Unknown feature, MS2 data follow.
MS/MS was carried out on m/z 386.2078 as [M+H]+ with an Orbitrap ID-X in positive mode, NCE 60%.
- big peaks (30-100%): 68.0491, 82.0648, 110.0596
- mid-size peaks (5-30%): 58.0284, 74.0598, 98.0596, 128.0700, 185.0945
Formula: C21H27N3O4
Smiles: C1C(O)C(CC(=O)NC)CN1C(=O)NCCc1ccc(OC)c2ccccc12
